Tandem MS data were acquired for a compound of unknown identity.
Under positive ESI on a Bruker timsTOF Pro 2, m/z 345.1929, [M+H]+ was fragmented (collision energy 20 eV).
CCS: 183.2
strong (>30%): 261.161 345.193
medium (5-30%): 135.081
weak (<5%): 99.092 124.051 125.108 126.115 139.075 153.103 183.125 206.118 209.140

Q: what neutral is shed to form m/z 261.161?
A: C3H4N2O
Q: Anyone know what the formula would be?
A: C18H24N4O3
Q: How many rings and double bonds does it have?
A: 9
Q: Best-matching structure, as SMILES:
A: C1CN(C(=O)C(C)Oc2ccc(C)cc2)CCN1Cc1noc(C)n1
